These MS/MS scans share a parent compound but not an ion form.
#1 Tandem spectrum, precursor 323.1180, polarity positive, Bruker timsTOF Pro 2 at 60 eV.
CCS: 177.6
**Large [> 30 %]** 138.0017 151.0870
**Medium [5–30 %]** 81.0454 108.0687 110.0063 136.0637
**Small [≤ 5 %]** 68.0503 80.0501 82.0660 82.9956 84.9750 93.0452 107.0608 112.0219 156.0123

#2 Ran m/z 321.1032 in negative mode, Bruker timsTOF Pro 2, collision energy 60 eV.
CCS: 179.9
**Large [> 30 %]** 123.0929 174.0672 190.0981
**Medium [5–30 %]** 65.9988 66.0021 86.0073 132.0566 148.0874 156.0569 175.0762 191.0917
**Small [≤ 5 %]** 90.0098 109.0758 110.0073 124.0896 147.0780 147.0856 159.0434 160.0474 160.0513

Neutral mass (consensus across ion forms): 322.1107 from 323.1180 as [M+H]+, 322.1105 from 321.1032 as [M-H]-
1. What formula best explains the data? C14H18N4O3S
2. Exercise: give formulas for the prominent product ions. from the [M-H]- precursor, 148.0874 C8H10N3-, 132.0566 C7H6N3-, 124.0896 C6H10N3-, 123.0929 C7H11N2-, 86.0073 C3H4NS-
3. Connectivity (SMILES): CC(C)c1cc(C(=O)NCCc2nc(C(=O)O)cs2)nn1C
